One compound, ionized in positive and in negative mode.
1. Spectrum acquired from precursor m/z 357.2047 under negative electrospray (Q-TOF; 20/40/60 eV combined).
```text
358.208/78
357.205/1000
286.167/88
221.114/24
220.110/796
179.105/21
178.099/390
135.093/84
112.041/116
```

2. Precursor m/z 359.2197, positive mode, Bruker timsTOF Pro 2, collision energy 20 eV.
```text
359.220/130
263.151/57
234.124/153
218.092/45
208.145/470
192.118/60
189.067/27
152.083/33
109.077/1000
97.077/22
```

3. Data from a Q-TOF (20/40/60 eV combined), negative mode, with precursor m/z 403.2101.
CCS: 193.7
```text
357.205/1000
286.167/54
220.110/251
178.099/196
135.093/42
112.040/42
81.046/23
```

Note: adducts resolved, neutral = 358.2120 from 357.2047 as [M-H]-, 358.2124 from 359.2197 as [M+H]+, 358.2119 from 403.2101 as [M+HCOO]-.
{"formula": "C18H26N6O2", "fragments": "from the [M-H]- precursor, 286.167 C15H20N5O-; 220.110 C11H14N3O2-; 178.099 C9H12N3O-; 135.093 C8H11N2-; 112.041 C5H6NO2-", "smiles": "CCN1C(=O)CCC(C(=O)NCc2cn(C)nc2C)C1c1ccnn1C"}
